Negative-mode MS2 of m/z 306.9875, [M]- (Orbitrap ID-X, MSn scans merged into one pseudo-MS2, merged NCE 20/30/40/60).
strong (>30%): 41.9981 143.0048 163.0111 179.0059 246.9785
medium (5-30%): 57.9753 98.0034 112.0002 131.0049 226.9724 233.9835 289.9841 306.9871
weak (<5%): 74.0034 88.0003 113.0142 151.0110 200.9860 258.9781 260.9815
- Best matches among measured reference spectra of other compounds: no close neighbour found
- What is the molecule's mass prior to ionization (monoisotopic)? 306.9875
- Assigned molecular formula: C9H4F3N3O4S
- Anyone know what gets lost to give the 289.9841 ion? HO
- Classification: Organoheterocyclic compounds > Benzothiazoles
- Predicted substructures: amide; nitro; benzene ring; thiazole; trifluoromethyl
- Structure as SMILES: NC(=O)c1sc2c([N+](=O)[O-])cc(C(F)(F)F)cc2[n+]1[O-]
- State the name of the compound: CYCLAPOLIN 9
